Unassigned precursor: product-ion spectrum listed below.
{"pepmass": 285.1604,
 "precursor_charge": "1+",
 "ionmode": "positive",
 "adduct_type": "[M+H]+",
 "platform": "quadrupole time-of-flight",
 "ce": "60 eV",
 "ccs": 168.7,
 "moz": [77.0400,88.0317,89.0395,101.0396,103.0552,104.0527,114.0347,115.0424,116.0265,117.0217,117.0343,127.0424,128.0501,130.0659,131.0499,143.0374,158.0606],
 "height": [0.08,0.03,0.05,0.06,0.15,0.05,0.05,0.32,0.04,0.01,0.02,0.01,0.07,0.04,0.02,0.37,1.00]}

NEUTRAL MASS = 284.1525
PRECURSOR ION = C17H21N2O2+
FRAGMENTS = 158.0606 C10H8NO+; 143.0374 C9H5NO+; 130.0659 C9H8N+; 128.0501 C9H6N+; 115.0424 C8H5N+; 114.0347 C8H4N+; 77.0400 C6H5+
DIAGNOSTIC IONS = 77.0400 = phenyl
FORMULA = C17H20N2O2
RDBE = 9
GROUPS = amide, methoxy, benzene ring, pyridine, piperidine
SMILES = COc1ccc2nc(C(=O)N3CCCC(C)C3)ccc2c1
